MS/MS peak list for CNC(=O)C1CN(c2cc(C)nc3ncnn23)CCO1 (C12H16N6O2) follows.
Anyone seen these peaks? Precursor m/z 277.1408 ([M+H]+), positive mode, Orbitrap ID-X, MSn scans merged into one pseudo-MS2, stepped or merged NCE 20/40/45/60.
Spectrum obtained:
mz: [54.0339,66.0338,67.0290,107.0603,108.0556,109.0509,122.0587,125.0709,134.0713,135.0666,148.0744,149.0697,149.0822,150.0775,162.0775,175.0617,176.0932,206.1039,218.1039,277.1410]
intensity: [3,4,8,2,3,18,4,5,3,2,2,5,33,2,13,4,56,4,19,100]
annotation: ["C3H4N+","C4H4N+","C3H3N2+","C6H7N2+",null,null,null,"C6H9N2O+",null,"C6H7N4+",null,"C6H7N5+",null,"C6H8N5+","C7H8N5+","C8H7N4O+","C8H10N5+","C9H12N5O+","C10H12N5O+","C12H17N6O2+"]
